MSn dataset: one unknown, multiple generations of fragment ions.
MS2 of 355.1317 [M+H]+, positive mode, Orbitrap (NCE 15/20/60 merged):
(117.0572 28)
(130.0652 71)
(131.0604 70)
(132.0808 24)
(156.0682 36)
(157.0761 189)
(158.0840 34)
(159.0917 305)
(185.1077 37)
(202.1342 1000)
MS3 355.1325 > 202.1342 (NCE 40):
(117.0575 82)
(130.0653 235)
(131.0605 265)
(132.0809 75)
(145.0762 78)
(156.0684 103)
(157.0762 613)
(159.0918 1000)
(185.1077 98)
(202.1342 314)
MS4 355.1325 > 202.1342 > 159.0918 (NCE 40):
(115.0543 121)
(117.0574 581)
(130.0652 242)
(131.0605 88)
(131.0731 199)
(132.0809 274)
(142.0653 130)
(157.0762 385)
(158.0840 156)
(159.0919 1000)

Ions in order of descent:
C19H20ClN4O+ -(C7H4ClNO)-> C12H16N3+ -(C2H5N)-> C10H11N2+
Q: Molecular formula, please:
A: C19H19ClN4O
Q: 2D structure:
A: O=C(Nc1ccc(Cl)cc1)N1CCN(c2cccc3[nH]ccc23)CC1
